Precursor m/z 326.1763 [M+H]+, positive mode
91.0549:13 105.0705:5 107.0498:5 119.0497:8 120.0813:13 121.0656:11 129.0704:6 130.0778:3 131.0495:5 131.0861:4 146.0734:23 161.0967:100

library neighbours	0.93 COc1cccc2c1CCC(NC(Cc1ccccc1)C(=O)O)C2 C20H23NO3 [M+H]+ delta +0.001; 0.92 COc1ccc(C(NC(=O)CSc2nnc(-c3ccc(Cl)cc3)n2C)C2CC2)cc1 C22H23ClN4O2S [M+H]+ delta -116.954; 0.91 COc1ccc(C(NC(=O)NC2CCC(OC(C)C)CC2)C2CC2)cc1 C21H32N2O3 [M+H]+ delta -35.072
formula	C20H23NO3
fragments	161.0967 C11H13O+, 146.0734 C10H10O+, 129.0704 C10H9+, 121.0656 C8H9O+, 120.0813 C8H10N+, 119.0497 C8H7O+, 107.0498 C7H7O+, 91.0549 C7H7+
smiles	COc1ccc2c(c1)CC(NC(Cc1ccccc1)C(=O)O)CC2
instrument	Bruker timsTOF Pro 2
collision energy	40 eV
